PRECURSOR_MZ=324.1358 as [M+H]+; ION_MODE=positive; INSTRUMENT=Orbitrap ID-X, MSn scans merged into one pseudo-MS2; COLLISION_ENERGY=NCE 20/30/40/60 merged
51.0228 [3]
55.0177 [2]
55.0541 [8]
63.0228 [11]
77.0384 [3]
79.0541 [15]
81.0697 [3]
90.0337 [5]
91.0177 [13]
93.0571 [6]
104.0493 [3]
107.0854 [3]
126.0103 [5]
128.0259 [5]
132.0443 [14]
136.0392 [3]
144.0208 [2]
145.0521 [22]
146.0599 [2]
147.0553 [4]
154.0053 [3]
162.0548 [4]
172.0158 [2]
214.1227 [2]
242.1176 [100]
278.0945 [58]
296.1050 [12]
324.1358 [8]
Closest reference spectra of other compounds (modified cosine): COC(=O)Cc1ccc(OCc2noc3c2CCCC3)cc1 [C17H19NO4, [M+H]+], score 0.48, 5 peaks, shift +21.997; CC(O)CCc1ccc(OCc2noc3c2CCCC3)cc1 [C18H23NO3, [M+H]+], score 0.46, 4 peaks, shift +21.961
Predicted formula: C17H22ClNO3
Determine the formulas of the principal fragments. 278.0945 C15H17ClNO2+; 242.1176 C15H16NO2+; 145.0521 C9H7NO+
Functional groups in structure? ester; amide; benzene ring; aryl chloride
Elucidated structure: C(CC1CCCC1)C(=O)Nc1cc(C(=O)OCC)ccc1Cl
